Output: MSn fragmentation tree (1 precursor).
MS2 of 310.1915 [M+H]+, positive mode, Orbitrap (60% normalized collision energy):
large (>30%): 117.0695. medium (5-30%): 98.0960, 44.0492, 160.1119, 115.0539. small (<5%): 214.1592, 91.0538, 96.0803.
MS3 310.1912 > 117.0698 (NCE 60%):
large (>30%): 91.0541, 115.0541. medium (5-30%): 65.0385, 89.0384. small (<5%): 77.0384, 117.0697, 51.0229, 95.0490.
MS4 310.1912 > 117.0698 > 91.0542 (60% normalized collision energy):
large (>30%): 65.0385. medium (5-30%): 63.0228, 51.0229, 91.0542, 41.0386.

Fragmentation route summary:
C19H24N3O+ -(C10H15N3O)-> C9H9+ -(C2H2)-> C7H7+
Anyone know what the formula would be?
C19H23N3O
Best-matching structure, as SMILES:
C1CC(COc2ncccn2)CN(C2Cc3ccccc3C2)C1
